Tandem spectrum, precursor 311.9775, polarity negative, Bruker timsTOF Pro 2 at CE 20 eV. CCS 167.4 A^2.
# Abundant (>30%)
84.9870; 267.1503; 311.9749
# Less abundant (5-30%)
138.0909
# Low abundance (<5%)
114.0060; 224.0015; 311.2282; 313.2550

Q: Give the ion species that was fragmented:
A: [M-H]-
Q: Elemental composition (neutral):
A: C12H9Cl2N3OS
Q: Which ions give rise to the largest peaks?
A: 84.9870 C2HN2S-
Q: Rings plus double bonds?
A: 9
Q: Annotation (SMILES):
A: O=C(NC1(c2ccc(Cl)c(Cl)c2)CC1)c1cnns1
